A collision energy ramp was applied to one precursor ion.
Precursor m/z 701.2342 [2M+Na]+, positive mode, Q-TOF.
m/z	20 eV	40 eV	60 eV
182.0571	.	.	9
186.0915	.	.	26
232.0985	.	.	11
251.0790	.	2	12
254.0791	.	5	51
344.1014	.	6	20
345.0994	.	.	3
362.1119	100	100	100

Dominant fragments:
362.1119 C18H17N3NaO4+; 344.1014 C18H15N3NaO3+; 186.0915 C12H12NO+
Formula:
C18H17N3O4
Any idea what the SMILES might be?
O=C(CCc1nc(-c2ccoc2)no1)N1CCCc2cccc(O)c21
